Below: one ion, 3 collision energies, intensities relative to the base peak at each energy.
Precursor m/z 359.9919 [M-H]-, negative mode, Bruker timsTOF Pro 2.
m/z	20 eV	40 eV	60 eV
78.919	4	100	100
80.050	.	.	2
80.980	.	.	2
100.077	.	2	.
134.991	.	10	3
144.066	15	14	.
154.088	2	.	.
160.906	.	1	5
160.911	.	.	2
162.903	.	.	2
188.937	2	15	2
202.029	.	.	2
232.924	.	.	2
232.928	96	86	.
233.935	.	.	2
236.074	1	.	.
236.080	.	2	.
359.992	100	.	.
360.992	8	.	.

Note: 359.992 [C13H15BrNO4S-] is the top peak at low CE, replaced by 78.919 [Br-] once the energy is high.
{"fragments": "188.937 C6H6BrS-; 144.066 C6H10NO3-; 78.919 Br-", "formula": "C13H16BrNO4S", "smiles": "O=C(O)CC1CN(C(=O)CCc2cc(Br)cs2)CCO1"}
